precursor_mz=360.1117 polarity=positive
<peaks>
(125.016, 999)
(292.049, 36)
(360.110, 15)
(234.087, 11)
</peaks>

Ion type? [M+H]+
Formula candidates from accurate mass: C18H18ClN3O3 (+2.1 ppm), C9H23ClN7O2PS (-4.4 ppm), C11H23ClN3O6P (+8.7 ppm); 92 CHNOPSFCl formulas within 10 ppm
So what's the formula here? C18H18ClN3O3
Structure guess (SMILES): c1(C(=O)N(Cc2ccccc2Cl)C2CCCC2)cnc(C(=O)O)cn1
Best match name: 5-{[(2-chlorophenyl)methyl](cyclopentyl)carbamoyl}pyrazine-2-carboxylic acid
Instrument: Bruker timsTOF Pro 2
Which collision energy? 20 eV
Collision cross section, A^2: 177.1
